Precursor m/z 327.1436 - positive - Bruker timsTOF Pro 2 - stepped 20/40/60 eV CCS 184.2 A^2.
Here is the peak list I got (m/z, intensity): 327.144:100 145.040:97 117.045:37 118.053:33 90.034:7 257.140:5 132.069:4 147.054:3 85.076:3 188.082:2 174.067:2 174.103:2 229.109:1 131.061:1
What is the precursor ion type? [M+H]+
Exact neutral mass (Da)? 326.1354
Precursor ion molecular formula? C15H18F3N4O+
Seeing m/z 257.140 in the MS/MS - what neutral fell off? CHF3
Which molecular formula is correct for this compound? C15H17F3N4O
Ring/double-bond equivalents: 8
Proposed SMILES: CC(N1CCN(C(=O)c2ccc3[nH]cnc3c2)CC1)C(F)(F)F
